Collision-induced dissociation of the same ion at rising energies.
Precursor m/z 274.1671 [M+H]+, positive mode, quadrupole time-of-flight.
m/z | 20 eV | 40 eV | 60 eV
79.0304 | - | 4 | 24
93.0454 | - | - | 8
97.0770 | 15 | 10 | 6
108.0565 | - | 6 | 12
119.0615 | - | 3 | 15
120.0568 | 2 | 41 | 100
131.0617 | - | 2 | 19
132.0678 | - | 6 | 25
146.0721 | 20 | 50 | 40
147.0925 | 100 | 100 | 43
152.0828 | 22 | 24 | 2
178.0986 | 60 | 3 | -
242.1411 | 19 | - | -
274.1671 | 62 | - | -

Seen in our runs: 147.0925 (C9H11N2+) tops the low-energy scan, 120.0568 (C6H6N3+) tops the high-energy scan.
Question: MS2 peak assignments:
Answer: 242.1411 C13H16N5+, 178.0986 C9H12N3O+, 152.0828 C7H10N3O+, 147.0925 C9H11N2+, 146.0721 C8H8N3+, 132.0678 C8H8N2+, 131.0617 C8H7N2+, 120.0568 C6H6N3+
Question: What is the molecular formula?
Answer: C14H19N5O
Question: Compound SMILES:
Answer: c1ccnc(N2CC(OC)CC2c2nc(C)c(C)[nH]2)n1
